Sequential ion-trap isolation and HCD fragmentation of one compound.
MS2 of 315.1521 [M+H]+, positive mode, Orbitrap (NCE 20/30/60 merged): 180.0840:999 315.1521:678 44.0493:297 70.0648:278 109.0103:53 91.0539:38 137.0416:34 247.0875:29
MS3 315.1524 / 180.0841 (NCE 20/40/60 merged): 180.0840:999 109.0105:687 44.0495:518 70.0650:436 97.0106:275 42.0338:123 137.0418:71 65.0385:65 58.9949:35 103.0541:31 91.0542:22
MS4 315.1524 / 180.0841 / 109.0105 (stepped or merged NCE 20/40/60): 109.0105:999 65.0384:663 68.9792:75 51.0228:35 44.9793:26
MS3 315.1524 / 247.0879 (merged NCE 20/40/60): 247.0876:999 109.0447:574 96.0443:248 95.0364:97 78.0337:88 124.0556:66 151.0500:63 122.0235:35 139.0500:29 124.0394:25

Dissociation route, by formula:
C18H23N2OS+, minus C8H9NO gives C10H14NS+, minus C4H9N gives C6H5S+
Q: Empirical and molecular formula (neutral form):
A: C18H22N2OS
Q: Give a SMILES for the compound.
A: O=C(CN1CCC(c2cccs2)CC1)NCc1ccccc1
